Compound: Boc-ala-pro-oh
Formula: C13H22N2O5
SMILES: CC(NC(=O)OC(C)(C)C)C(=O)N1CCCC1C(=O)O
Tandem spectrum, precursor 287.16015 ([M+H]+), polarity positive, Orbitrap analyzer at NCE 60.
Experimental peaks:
44.04927(58) [C2H6N+] 70.06473(86) [C4H8N+] 116.07016(100) [C5H10NO2+]
